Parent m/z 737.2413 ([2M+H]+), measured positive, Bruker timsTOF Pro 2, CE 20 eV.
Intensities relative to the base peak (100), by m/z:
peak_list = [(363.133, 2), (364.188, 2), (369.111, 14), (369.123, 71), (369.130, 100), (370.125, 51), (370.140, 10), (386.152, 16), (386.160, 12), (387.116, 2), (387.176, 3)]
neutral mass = 368.1184
formula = C17H18F2N2O5
